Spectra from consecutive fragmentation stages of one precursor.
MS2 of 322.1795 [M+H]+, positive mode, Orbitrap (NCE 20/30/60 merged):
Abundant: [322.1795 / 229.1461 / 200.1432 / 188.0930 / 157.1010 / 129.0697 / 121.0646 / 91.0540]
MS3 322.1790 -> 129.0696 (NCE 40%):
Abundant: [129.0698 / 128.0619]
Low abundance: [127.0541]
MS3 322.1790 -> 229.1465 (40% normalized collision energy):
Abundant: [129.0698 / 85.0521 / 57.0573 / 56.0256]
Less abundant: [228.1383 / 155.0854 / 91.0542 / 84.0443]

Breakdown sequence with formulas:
C21H24NO2+ -(C11H15NO2)-> C10H9+
C21H24NO2+ -(C6H5O)-> C15H19NO+
Molecular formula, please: C21H23NO2. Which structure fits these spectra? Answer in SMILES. CC(Oc1ccccc1)C(=O)N1CC2(CC(c3ccccc3)C2)C1.
